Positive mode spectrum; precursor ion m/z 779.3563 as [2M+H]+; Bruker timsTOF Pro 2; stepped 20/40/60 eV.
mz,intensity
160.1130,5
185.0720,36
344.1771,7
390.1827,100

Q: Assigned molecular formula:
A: C23H23N3O3
Q: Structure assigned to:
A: 1-[1-(2-methylphenyl)-1H-pyrazole-4-carbonyl]-4-phenylpiperidine-4-carboxylic acid
Q: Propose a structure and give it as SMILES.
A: Cc1ccccc1-n1cc(C(=O)N2CCC(C(=O)O)(c3ccccc3)CC2)cn1
